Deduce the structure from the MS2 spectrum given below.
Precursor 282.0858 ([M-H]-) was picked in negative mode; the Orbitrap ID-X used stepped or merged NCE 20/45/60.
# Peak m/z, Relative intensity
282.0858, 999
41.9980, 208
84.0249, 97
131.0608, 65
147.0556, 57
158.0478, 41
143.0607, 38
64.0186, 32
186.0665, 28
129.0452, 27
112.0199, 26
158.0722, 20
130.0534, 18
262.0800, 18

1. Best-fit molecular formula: C13H12F3N3O
2. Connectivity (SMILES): O=C(Cc1c[nH]c2ncccc12)N1CC(C(F)(F)F)C1
